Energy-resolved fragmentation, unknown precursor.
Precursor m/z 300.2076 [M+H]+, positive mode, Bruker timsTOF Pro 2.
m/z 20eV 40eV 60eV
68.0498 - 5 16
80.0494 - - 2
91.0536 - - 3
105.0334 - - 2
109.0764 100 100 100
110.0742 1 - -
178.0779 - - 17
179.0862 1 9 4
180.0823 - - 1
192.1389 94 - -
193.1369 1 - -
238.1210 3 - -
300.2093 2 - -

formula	C18H25N3O
smiles	Cc1n[nH]c(C)c1CNCC1CCCOC1c1ccccc1
name	[(3,5-dimethyl-1H-pyrazol-4-yl)methyl][(2-phenyloxan-3-yl)methyl]amine
